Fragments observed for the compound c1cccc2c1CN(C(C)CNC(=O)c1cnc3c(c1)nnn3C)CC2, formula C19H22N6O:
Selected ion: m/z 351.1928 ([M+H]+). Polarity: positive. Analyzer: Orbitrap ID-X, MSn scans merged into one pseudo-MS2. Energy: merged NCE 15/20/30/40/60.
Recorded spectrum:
64.018 12 C4H2N+
105.045 10
107.060 20 C6H7N2+
133.040 100
134.096 13 C9H12N+
190.097 15
218.104 54 C10H12N5O+
351.193 52 C19H23N6O+
